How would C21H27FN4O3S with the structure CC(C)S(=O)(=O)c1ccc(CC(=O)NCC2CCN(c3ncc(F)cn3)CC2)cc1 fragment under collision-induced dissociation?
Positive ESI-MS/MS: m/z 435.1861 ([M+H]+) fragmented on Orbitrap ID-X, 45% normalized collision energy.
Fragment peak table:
(194.1088, 1.00) C10H13FN3+; (192.0933, 0.38) C10H11FN3+; (126.0460, 0.19) C5H5FN3+; (107.0489, 0.14) C7H7O+; (96.0805, 0.07) C6H10N+; (209.1202, 0.06); (98.0962, 0.05) C6H12N+; (140.0622, 0.05) C6H7FN3+
